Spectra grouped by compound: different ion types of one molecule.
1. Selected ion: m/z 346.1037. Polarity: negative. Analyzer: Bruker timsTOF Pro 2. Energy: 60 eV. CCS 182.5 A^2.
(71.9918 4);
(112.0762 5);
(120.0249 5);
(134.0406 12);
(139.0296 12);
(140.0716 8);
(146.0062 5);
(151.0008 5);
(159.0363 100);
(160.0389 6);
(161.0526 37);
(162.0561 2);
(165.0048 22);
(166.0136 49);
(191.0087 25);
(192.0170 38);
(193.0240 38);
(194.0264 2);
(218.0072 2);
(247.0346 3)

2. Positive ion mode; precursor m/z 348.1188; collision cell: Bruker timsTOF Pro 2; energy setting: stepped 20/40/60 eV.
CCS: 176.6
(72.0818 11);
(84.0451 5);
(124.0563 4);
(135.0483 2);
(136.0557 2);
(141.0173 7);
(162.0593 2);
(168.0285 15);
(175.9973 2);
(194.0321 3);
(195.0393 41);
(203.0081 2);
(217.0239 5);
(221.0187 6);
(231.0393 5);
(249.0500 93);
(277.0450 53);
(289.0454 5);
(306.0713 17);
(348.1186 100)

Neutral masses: 347.1110 from 346.1037 as [M-H]-, 347.1115 from 348.1188 as [M+H]+.
Q: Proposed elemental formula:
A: C17H18FN3O2S
Q: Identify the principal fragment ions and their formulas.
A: from the [M+H]+ precursor, 306.0713 C14H13FN3O2S+; 277.0450 C13H10FN2O2S+; 249.0500 C12H10FN2OS+; 195.0393 C9H8FN2S+; 72.0818 C4H10N+
Q: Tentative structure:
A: CC(C)N1CC(C(=O)Nc2scnc2-c2ccc(F)cc2)CC1=O
Q: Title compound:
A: N-[4-(4-fluorophenyl)-1,3-thiazol-5-yl]-5-oxo-1-(propan-2-yl)pyrrolidine-3-carboxamide
